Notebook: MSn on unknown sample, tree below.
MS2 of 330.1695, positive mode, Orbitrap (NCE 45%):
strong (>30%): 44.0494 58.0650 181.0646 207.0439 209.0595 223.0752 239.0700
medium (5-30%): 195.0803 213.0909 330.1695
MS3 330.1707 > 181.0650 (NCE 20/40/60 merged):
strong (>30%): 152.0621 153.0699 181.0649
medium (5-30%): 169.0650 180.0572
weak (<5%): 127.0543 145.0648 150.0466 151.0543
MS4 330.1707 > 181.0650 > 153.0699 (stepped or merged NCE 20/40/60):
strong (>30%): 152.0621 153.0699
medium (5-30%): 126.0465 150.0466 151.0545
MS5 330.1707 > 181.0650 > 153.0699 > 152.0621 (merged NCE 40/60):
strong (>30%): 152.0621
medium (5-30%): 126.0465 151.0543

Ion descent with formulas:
C19H24NO4+ -(C6H15NO3)-> C13H9O+ -(CO)-> C12H9+ -(H)-> C12H8+
1. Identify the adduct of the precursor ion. [M+H]+
2. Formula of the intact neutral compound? C19H23NO4
3. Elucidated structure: COC1=CC2C3Cc4ccc(OC)c(O)c4C2(CCN3C)CC1=O
4. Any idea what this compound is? Sinomenine
